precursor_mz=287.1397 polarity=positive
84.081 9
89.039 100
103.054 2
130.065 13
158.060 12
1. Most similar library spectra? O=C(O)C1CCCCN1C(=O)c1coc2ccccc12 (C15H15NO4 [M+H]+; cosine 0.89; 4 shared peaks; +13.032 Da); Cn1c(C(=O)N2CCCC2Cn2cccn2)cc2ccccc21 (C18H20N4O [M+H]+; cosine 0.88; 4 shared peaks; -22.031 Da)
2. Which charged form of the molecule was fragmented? [M+H]+
3. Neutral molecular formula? C16H18N2O3
4. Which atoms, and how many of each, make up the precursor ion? C16H19N2O3+
5. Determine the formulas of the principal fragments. 158.060 C10H8NO+; 130.065 C9H8N+; 84.081 C5H10N+
6. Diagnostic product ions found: 84.081 = tetrahydropyridinium (piperidine type)
7. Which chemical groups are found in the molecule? carboxylic acid; amide; benzene ring; indole; piperidine
8. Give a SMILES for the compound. O=C(c1cc2ccccc2n1C)N1CCCC(C(=O)O)C1
9. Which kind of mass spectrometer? Bruker timsTOF Pro 2
10. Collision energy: 60 eV
11. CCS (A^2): 164.3
